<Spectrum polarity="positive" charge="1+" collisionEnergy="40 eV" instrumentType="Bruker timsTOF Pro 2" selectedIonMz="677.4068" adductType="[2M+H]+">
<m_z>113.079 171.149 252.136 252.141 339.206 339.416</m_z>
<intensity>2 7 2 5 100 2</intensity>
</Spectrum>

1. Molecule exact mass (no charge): 338.1994
2. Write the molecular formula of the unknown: C21H26N2O2
3. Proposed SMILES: CC1CN(C(=O)Cc2cccc3ccccc23)CC1N1CCOCC1
4. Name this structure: 1-[3-methyl-4-(morpholin-4-yl)pyrrolidin-1-yl]-2-(naphthalen-1-yl)ethan-1-one
